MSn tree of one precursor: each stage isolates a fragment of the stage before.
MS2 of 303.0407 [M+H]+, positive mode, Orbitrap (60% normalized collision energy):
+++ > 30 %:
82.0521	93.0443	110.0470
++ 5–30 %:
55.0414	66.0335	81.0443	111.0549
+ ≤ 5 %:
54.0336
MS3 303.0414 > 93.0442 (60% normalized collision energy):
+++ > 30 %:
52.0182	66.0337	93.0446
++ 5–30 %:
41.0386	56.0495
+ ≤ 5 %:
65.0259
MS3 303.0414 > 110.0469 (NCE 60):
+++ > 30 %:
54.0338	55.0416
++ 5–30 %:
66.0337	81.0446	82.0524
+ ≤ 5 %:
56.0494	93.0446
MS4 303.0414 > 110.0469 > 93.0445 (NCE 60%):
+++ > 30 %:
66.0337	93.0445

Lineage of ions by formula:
C12H10F3N2O2S+ -(C7H5F3O2S)-> C5H5N2+
1. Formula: C12H9F3N2O2S
2. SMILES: Nc1cccnc1S(=O)(=O)c1cccc(C(F)(F)F)c1
3. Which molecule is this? 2-{[3-(trifluoromethyl)phenyl]sulfonyl}-3-pyridinamine
